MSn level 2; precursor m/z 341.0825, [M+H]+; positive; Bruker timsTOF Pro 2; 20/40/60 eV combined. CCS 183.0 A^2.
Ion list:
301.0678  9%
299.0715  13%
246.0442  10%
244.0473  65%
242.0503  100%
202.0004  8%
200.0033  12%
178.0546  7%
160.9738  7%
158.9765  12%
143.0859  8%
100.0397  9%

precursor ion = C16H19Cl2N2O2+
neutral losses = C2H2O (ketene) to 299.0715
formula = C16H18Cl2N2O2
rdbe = 8
smiles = CC(=O)NCC(=O)N1CCC(=Cc2cc(Cl)ccc2Cl)CC1
name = N-(2-{4-[(2,5-dichlorophenyl)methylidene]piperidin-1-yl}-2-oxoethyl)acetamide
